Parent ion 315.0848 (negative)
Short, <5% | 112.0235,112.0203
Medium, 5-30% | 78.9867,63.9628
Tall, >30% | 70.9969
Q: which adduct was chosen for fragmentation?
[M-H]-
Formulas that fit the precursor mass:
C13H20N2O3S2 (+1.7 ppm), C10H16ClF3N4O2 (+2.2 ppm), C10H18F2N2O5S (+5.1 ppm); 63 CHNOPSFCl formulas within 10 ppm
Empirical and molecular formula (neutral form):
C13H20N2O3S2
Structure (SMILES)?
Cc1nc(C)c(C(=O)NCC2(CS(C)(=O)=O)CCC2)s1
MS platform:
Bruker timsTOF Pro 2
Energy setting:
60 eV
CCS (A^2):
173.6
